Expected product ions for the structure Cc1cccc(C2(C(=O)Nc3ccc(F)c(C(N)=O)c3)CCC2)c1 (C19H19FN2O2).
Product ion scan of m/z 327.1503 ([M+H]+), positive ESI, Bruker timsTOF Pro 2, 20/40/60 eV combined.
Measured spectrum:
strong (>30%): 131.086 [C10H11+] 327.151 [C19H20FN2O2+] 117.070 [C9H9+] 145.102 [C11H13+] 310.124 [C19H17FNO2+] 91.054 [C7H7+] 115.055 [C9H7+]
medium (5-30%): 155.062 [C7H8FN2O+] 282.096 [C17H13FNO2+] 105.070 [C8H9+] 116.062 [C9H8+] 281.108 [C17H14FN2O+] 309.139 [C19H18FN2O+] 130.078 [C10H10+] 129.070 [C10H9+] 173.097
CCS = 182.7
